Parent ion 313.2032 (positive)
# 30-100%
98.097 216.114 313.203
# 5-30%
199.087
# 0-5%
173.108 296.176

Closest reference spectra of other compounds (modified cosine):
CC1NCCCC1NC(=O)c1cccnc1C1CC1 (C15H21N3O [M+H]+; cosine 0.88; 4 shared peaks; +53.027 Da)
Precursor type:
[M+H]+
Neutral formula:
C18H24N4O
Propose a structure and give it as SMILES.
Cc1ccc(C(=O)NC2(C)CCNCC2)cc1-c1cnn(C)c1
Instrument:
Bruker timsTOF Pro 2
Which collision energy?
20 eV
CCS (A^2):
187.5
